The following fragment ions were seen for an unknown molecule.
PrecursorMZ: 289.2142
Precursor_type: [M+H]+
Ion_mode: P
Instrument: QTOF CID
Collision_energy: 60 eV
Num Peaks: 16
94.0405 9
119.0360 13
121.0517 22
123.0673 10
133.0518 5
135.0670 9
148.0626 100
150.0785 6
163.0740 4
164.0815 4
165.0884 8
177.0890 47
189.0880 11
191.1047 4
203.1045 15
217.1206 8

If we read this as [M+H]+, the neutral should be 289.2142 - 1.0073 = 288.2069 Da.
Within 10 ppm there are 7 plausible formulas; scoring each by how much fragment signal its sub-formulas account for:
C17H27F3 +1.5 ppm, 37%
C15H24N6 +2.4 ppm, 100%
C14H28N2O4 +7.0 ppm, 39%
The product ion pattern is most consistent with C15H24N6 (mass error +2.4 ppm, RDBE 7).
Interpretation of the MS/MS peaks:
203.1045 C9H11N6+, loss of C6H14
189.0880 C8H9N6+, loss of C7H16
177.0890 C7H9N6+, loss of C8H16
148.0626 C6H6N5+, loss of C9H19N
119.0360 C5H3N4+, loss of C10H22N2
Portions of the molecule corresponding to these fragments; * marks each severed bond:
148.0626 *c1nc(N)c2cnn(C)c2n1
The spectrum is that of 6-(3-tert-butylpiperidin-1-yl)-1-methyl-1H-pyrazolo[3,4-d]pyrimidin-4-amine, C15H24N6, SMILES Cn1ncc2c(N)nc(N3CCCC(C(C)(C)C)C3)nc21.
